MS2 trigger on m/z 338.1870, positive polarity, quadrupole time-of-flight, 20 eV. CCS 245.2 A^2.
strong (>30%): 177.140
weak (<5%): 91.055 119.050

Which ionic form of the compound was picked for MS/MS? [M+H]+. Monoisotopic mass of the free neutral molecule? 337.1790. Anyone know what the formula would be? C20H23N3O2. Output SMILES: O=C(NC1COc2ccccc21)N1CCN(Cc2ccccc2)CC1. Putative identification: 4-benzyl-N-(2,3-dihydro-1-benzofuran-3-yl)piperazine-1-carboxamide.
